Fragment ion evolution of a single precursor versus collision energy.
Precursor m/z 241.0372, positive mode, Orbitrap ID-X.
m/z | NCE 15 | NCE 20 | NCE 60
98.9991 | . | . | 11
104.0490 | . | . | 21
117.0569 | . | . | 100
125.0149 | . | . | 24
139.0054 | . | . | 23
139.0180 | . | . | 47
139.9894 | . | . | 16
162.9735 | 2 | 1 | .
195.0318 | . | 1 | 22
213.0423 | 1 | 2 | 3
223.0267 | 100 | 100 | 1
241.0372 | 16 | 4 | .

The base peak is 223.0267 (C10H8ClN2O2+) when the collision energy is low and 117.0569 (C8H7N+) when it is high.
Precursor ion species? [M+H]+. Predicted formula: C10H9ClN2O3. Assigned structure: O=C(O)c1cc(N2CCNC2=O)ccc1Cl.
